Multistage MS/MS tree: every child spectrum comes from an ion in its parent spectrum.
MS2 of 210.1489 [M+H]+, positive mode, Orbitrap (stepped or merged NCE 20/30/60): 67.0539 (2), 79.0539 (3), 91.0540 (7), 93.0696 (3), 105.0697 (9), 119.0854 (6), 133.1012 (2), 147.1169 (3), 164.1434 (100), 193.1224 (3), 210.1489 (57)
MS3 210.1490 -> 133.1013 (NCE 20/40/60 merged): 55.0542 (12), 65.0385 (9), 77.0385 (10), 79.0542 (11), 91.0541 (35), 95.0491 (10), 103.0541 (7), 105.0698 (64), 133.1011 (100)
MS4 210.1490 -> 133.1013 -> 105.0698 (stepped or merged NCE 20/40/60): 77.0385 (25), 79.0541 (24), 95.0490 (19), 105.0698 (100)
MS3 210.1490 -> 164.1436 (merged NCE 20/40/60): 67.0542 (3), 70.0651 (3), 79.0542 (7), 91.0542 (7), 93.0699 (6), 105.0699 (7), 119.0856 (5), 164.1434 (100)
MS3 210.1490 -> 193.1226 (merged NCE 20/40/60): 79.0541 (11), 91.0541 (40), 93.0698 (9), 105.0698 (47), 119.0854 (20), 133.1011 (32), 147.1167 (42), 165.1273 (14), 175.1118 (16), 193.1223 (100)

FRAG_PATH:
C12H20NO2+ -(C2H7NO2)-> C10H13+ -(C2H4)-> C8H9+
C12H20NO2+ -(CH2O2)-> C11H18N+
C12H20NO2+ -(H3N)-> C12H17O2+
formula: C12H19NO2
smiles: NC(C(=O)O)C12CC3CC(CC(C3)C1)C2
